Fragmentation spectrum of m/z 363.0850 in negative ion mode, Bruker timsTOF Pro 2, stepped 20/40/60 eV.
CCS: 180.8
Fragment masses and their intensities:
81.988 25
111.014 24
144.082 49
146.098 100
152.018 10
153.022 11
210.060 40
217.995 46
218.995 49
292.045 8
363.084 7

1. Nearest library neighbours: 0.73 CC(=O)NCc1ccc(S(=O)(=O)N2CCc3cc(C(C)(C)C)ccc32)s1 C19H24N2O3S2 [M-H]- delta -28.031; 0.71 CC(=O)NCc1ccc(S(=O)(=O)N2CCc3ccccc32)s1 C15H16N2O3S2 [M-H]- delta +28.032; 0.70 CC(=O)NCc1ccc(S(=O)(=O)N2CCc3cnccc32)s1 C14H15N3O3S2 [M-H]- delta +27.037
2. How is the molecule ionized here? [M-H]-
3. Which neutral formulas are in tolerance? C17H20N2O3S2 (+2.0 ppm), C10H9F5N10 (-2.5 ppm), C13H17F5O6 (-6.2 ppm), C9H23Cl2N6O3P (-6.5 ppm); 139 CHNOPSFCl formulas within 10 ppm
4. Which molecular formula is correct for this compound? C17H20N2O3S2
5. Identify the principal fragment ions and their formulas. 217.995 C7H8NO3S2-; 210.060 C10H12NO2S-; 146.098 C10H12N-; 144.082 C10H10N-; 81.988 C4H2S-
6. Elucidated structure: CCc1cccc2c1N(S(=O)(=O)c1ccc(CNC(C)=O)s1)CC2
